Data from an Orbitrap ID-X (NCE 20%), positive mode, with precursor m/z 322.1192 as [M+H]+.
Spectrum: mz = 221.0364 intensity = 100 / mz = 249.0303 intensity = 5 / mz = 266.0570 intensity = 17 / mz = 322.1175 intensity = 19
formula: C17H20ClNO3
fragments: 266.0570 C13H13ClNO3+; 249.0303 C13H10ClO3+; 221.0364 C12H10ClO2+
smiles: COc1ccc(-c2ccc(CNCC3CCCO3)o2)cc1Cl
name: 1-[5-(3-chloro-4-methoxyphenyl)furan-2-yl]-N-(tetrahydrofuran-2-ylmethyl)methanamine
